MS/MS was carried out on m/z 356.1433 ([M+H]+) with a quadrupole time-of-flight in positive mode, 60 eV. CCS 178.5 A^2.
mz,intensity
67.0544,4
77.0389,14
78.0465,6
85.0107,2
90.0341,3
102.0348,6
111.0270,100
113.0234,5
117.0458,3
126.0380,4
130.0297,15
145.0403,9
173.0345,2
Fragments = 130.0297 C8H4NO+; 111.0270 C6H7S+; 77.0389 C6H5+
Diagnostic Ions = 77.0389 = phenyl
Formula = C19H21N3O2S
Smiles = CCCn1nc(C(=O)N(C)Cc2sccc2C)c2ccccc2c1=O
